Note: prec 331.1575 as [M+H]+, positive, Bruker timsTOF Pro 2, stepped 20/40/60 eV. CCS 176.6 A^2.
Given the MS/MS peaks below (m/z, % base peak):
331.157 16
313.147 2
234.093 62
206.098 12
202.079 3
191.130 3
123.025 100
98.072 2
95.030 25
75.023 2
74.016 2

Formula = C17H19FN4O2
Smiles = Cn1ccc(NC(=O)C2CCCN(C(=O)c3ccc(F)cc3)C2)n1
